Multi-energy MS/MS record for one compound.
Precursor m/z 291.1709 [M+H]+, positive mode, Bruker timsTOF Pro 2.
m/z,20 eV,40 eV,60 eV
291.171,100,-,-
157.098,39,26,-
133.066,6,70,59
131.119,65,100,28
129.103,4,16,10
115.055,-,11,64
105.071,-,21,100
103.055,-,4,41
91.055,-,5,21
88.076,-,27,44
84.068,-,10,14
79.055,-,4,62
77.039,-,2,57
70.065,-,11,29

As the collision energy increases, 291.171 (C16H23N2O3+) gives way to 105.071 (C8H9+) as the dominant ion.
Q: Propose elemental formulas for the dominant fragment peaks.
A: 157.098 C7H13N2O2+, 133.066 C9H9O+, 131.119 C6H15N2O+, 129.103 C6H13N2O+, 115.055 C9H7+, 105.071 C8H9+, 103.055 C8H7+, 91.055 C7H7+
Q: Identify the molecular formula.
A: C16H22N2O3
Q: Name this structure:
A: 2-[4-(2-hydroxyethyl)piperazine-1-carbonyl]-2,3-dihydro-1H-inden-2-ol
Q: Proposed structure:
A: O=C(N1CCN(CCO)CC1)C1(O)Cc2ccccc2C1
